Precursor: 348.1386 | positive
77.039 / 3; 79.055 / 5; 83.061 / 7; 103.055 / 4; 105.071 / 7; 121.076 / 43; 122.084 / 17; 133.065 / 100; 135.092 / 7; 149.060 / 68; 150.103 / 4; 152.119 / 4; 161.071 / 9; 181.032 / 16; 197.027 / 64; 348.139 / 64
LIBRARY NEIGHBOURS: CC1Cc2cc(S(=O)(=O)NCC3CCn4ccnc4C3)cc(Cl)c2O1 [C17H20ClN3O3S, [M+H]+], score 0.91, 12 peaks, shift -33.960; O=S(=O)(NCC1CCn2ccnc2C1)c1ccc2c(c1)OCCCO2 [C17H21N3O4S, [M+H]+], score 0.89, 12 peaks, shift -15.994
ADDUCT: [M+H]+
NEUTRAL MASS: 347.1304
FORMULA: C17H21N3O3S
SMILES: CC1Cc2cc(S(=O)(=O)NCC3CCn4ccnc4C3)ccc2O1
INSTRUMENT: Bruker timsTOF Pro 2
COLLISION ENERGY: 40 eV
CCS: 182.5
